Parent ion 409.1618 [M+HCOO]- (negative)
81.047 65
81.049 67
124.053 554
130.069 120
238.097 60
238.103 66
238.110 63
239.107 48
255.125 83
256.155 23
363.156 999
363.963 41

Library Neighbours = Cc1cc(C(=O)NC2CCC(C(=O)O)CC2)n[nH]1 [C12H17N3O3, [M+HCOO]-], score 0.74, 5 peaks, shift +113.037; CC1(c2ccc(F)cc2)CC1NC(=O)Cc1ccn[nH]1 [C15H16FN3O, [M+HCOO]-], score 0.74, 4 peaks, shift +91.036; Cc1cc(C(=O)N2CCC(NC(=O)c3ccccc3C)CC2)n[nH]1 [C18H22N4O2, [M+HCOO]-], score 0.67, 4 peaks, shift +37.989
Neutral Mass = 364.1648
Formula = C19H20N6O2
Smiles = Cc1cc(C(=O)NCc2ccc3c(c2)CN(C(=O)c2cc(C)n[nH]2)C3)[nH]n1
Instrument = Bruker timsTOF Pro 2
Collision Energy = stepped 20/40/60 eV
Ccs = 203.2
